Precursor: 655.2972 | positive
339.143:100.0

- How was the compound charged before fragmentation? [2M+Na]+
- What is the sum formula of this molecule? C16H20N4O3
- Ring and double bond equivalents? 9
- Instrument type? Bruker timsTOF Pro 2
- Collision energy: stepped 20/40/60 eV
- CCS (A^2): 239.1
